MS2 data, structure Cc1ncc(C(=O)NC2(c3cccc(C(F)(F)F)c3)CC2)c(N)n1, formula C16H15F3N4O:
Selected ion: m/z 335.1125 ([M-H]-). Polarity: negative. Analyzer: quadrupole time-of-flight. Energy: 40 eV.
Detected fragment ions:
108.0565 = 100 C5H6N3-; 189.0785 = 70 C9H9N4O-; 276.0759 = 62 C14H9F3N3-; 305.0665 = 31 C14H8F3N4O-; 317.1021 = 16 C16H12F3N4-; 145.0268 = 13 C7H4F3-; 161.0458 = 13 C7H5N4O-; 175.0616 = 13 C8H7N4O-; 134.0360 = 12 C6H4N3O-; 67.0302 = 7; 164.0814 = 5; 133.0532 = 5; 275.0916 = 5 C16H11N4O-; 160.0519 = 4 C8H6N3O-; 174.0547 = 4 C8H7F3N-; 145.0311 = 4; 315.0845 = 3; 232.0897 = 3; 232.0838 = 3; 249.0633 = 3
CCS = 178.8
